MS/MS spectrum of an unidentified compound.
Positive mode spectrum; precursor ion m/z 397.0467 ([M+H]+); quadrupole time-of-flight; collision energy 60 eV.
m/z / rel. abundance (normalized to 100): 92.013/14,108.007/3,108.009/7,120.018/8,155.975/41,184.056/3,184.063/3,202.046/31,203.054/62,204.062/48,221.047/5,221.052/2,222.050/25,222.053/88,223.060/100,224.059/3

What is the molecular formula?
C17H11F3N2O4S
Please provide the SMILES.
O=C(O)c1cc(S(=O)(=O)Nc2ccccc2-c2cc(F)c(F)c(F)c2)c[nH]1
Compound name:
4-({3',4',5'-trifluoro-[1,1'-biphenyl]-2-yl}sulfamoyl)-1H-pyrrole-2-carboxylic acid
